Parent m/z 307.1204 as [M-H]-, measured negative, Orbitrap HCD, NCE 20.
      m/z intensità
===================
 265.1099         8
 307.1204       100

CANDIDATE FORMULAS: C10H21F4N2O2P (0.0 ppm), C11H21ClF4N2O (-0.6 ppm), C17H16N4O2 (+1.1 ppm); 18 CHNOPSFCl formulas within 5 ppm
FORMULA: C17H16N4O2
FRAGMENTS: 265.1099 C15H13N4O-
NEUTRAL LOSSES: C2H2O (ketene) to 265.1099
RDBE: 12
SMILES: CC(=O)Nc1cc(NC(C)=O)cc(-c2nc3ccccc3[nH]2)c1
